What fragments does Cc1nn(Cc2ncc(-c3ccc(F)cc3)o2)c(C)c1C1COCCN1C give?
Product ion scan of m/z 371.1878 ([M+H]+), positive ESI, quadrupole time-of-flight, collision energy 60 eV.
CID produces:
mz,intensity,formula
75.0229,31,C6H3+
95.0295,40,C6H4F+
101.0387,212,
121.0451,999,
123.0244,126,
129.0450,26,
176.0512,30,C10H7FNO+
